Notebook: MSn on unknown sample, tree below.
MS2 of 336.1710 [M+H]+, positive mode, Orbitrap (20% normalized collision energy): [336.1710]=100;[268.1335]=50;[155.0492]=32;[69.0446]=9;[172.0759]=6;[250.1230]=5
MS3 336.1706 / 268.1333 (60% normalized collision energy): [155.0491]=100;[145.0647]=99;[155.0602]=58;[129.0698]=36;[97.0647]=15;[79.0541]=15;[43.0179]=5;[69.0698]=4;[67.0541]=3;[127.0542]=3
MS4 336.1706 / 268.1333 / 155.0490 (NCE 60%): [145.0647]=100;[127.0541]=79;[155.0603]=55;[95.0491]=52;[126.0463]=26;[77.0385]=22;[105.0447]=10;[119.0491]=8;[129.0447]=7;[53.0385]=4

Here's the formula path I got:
C20H22N3O2+, minus C3H4N2 gives C17H18NO2+, minus C6H11NO gives C11H7O+
FORMULA	C20H21N3O2
SMILES	O=C(NC1CC(Cn2ccnc2)CC1O)c1ccc2ccccc2c1
